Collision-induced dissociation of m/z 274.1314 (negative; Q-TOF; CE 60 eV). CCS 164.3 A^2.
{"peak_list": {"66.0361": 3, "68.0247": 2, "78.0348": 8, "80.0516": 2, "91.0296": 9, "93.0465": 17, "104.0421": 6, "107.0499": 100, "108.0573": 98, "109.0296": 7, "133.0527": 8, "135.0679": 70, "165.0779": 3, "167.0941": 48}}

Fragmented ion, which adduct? [M-H]-
What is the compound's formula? C13H17N5O2
Formula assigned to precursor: C13H16N5O2-
Formula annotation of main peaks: 167.0941 C7H11N4O-, 135.0679 C6H7N4-, 108.0573 C5H6N3-
Structure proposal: COC1CN(C(=O)c2[nH]ccc2C)CC1c1c[nH]nn1
